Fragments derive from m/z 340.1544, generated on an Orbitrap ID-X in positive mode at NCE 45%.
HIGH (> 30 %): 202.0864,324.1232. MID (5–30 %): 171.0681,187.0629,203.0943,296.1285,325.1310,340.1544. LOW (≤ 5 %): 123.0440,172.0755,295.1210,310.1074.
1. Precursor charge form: [M+H]+
2. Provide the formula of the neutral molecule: C20H21NO4
3. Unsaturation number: 11
4. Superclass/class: Benzylisoquinolines
5. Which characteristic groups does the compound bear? methoxy; benzene ring; pyridine
6. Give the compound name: papaverine
7. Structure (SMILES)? c1cc2cc(OC)c(OC)cc2c(Cc2ccc(OC)c(OC)c2)n1
8. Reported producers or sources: Papaver somniferum, Papaver triniifolium, among others
